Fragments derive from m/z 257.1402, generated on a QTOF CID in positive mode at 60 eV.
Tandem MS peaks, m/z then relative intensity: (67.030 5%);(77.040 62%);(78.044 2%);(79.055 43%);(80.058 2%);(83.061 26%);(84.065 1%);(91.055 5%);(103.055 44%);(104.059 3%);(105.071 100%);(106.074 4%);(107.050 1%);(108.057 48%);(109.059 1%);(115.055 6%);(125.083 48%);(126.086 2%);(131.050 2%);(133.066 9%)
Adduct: [M+H]+
Formula: C14H16N4O
Smiles: Cc1cc(NC2CCOc3ccccc32)nc(N)n1
